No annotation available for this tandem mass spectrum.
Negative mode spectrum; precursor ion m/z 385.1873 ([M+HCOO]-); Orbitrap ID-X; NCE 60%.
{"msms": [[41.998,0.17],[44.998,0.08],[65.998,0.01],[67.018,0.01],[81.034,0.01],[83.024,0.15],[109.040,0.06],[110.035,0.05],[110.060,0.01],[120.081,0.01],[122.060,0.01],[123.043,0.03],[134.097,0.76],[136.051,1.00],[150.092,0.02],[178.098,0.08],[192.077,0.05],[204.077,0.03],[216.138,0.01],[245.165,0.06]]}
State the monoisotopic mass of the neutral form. 340.1899
What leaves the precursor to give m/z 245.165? C5H4N2O3
MolecularFormula: C19H24N4O2
Key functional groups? amide, aniline nitrogen, benzene ring, piperidine
SMILES: c1ccc(C(C)C)cc1NC(=O)C1CCCN(c2cn[nH]c(=O)c2)C1
Give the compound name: 1-(6-OXO-1,6-DIHYDROPYRIDAZIN-4-YL)-N-[3-(PROPAN-2-YL)PHENYL]PIPERIDINE-3-CARBOXAMIDE
